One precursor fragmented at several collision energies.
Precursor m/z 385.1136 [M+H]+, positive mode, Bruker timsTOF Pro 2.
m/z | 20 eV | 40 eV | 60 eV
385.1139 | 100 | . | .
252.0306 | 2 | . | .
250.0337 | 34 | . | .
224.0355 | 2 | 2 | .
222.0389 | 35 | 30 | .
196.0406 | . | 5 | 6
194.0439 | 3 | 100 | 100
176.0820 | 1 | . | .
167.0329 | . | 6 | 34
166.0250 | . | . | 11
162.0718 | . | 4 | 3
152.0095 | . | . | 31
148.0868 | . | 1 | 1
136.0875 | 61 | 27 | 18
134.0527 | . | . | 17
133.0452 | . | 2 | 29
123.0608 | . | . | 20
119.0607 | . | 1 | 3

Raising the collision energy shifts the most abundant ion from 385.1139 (C19H18FN4O2S+) to 194.0439 (C10H9FNS+).
Annotate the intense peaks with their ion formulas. 250.0337 C12H9FNO2S+, 222.0389 C11H9FNOS+, 194.0439 C10H9FNS+, 136.0875 C7H10N3+. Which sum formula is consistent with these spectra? C19H17FN4O2S. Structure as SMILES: Cc1sc(=O)n(CC(=O)Nc2ccc(C3CC3)nn2)c1-c1ccc(F)cc1. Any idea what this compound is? N-(6-cyclopropylpyridazin-3-yl)-2-[4-(4-fluorophenyl)-5-methyl-2-oxo-2,3-dihydro-1,3-thiazol-3-yl]acetamide.
